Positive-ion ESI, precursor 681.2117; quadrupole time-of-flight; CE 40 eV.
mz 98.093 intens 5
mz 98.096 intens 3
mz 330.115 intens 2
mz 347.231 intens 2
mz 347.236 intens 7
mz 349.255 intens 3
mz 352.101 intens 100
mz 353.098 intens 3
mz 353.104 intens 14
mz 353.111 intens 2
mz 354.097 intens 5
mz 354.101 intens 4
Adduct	[2M+Na]+
Formula	C16H16FN5S
Fragments	352.101 C16H16FN5NaS+
Smiles	Cc1nnc2n1CCN(Cc1csc(-c3ccc(F)cc3)n1)C2
